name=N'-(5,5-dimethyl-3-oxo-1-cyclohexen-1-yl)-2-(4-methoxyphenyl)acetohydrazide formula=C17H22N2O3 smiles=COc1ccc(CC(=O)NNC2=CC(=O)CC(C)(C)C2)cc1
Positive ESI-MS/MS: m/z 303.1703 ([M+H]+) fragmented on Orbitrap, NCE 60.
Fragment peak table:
68.0127 252 C3H2NO+
83.0487 233 C5H7O+
121.0643 999 C8H9O+
